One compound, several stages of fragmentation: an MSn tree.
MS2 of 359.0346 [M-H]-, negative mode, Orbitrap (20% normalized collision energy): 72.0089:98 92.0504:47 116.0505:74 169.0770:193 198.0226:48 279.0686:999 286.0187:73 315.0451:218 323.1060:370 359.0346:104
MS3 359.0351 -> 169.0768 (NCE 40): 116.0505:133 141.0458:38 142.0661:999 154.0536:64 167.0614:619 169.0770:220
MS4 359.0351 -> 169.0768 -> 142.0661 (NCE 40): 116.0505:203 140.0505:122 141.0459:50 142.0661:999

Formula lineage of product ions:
C18H13Cl2N2O2- -(C7H4Cl2O2)-> C11H9N2- -(CHN)-> C10H8N-
1. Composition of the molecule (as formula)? C18H14Cl2N2O2
2. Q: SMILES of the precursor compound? O=C(O)C1Cc2c([nH]c3ccccc23)C(c2ccc(Cl)cc2Cl)N1
3. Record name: GNF-Pf-4188
